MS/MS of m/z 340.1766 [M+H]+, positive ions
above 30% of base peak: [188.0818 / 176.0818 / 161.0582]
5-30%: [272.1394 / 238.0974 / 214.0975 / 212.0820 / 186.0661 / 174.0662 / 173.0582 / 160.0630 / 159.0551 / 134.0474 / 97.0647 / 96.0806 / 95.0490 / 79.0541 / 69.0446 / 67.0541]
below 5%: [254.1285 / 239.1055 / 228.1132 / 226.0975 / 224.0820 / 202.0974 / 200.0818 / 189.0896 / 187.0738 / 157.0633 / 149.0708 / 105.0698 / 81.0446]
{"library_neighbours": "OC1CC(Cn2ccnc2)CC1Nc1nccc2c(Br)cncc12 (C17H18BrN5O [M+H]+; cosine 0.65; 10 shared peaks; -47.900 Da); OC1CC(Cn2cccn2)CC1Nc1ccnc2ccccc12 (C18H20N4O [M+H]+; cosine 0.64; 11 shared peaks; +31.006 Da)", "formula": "C18H21N5O2", "smiles": "COc1cccc2c(NC3CC(Cn4ccnc4)CC3O)ncnc12", "instrument": "Orbitrap ID-X", "collision_energy": "60% (normalized)"}
